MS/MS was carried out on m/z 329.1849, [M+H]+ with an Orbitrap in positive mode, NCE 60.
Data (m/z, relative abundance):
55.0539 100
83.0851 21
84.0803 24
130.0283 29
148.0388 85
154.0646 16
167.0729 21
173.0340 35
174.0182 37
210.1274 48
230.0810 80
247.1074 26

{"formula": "C19H24N2O3", "smiles": "CC(C)CN1C(=O)c2ccc(C(=O)NC3CCCCC3)cc2C1=O"}
